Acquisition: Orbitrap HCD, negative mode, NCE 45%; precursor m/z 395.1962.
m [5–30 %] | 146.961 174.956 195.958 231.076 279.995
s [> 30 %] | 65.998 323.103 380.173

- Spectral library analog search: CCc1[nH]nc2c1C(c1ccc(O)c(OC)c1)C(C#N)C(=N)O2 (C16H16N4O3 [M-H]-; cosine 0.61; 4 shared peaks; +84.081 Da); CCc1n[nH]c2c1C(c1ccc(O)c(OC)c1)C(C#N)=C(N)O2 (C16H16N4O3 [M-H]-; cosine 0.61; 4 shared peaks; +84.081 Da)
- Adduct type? [M-H]-
- Identify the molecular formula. C23H28N2O4
- What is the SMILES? CCCCOc1ccc(C(=O)Nc2ccc(OC)c(N3CCCCC3=O)c2)cc1
